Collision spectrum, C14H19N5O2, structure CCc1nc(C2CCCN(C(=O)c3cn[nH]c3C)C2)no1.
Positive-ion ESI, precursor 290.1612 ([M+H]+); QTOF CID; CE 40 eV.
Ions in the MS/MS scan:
92.050: 21 C6H6N+, 109.040: 999 C5H5N2O+, 109.077: 34 C6H9N2+, 121.077: 78 C7H9N2+, 126.103: 348 C6H12N3+, 132.056: 24 C7H6N3+, 153.103: 34 C8H13N2O+, 182.129: 375 C9H16N3O+
